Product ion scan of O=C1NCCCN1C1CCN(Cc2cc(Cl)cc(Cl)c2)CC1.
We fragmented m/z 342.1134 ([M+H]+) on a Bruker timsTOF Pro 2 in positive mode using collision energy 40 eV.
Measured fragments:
101.071:2 = C4H9N2O+
139.086:5 = C7H11N2O+
158.977:100 = C7H5Cl2+
167.118:7 = C9H15N2O+
188.003:4 = C8H8Cl2N+
240.033:3
242.050:91 = C12H14Cl2N+
342.115:3 = C16H22Cl2N3O+
Ion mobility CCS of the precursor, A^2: 176.6
